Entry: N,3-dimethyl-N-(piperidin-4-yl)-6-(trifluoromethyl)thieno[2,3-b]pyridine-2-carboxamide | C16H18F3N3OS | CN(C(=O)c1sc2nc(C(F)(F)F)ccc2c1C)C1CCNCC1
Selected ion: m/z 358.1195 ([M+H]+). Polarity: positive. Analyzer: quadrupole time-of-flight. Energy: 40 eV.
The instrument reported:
30-100%:
244.005 [C10H5F3NOS+] / 84.081 [C5H10N+]
5-30%:
275.046 [C11H10F3N2OS+]
0-5%:
216.009 [C9H5F3NS+] / 218.026 [C9H7F3NS+] / 172.037
CCS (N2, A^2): 186.9
